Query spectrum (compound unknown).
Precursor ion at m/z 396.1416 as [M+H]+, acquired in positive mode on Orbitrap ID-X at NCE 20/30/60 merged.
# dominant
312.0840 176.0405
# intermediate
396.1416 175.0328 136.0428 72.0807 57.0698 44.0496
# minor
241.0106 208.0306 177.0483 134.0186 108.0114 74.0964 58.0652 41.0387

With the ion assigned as [M+H]+, the free molecule has mass 396.1416 - 1.0073 = 395.1343.
Taking C18H25N3O3S2 from the 66 candidates at 5 ppm (+1.5 ppm error, RDBE 8).
Diagnostic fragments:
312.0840 C13H18N3O2S2+, loss of C5H8O
176.0405 C9H8N2S+, loss of C9H18NO3S
175.0328 C9H7N2S+, loss of C9H19NO3S
136.0428 C4H10NO2S+, loss of C14H16N2OS
72.0807 C4H10N+, loss of C14H16N2O3S2
57.0698 C4H9+, loss of C14H17N3O3S2; butyl cation
44.0496 C2H6N+, loss of C16H20N2O3S2
Fragment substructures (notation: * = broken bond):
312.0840 *Nc1nc(-c2ccc(S(=O)(=O)N(CC)CC)cc2)cs1
176.0405 *Nc1nc(-c2ccc(*)cc2)cs1
175.0328 *Nc1nc(-c2ccc(*)cc2)cs1
136.0428 *S(=O)(=O)N(CC)CC
Pretty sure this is FASN-IN-1, C18H25N3O3S2, SMILES CCC(C)C(=O)Nc1nc(-c2ccc(S(=O)(=O)N(CC)CC)cc2)cs1.
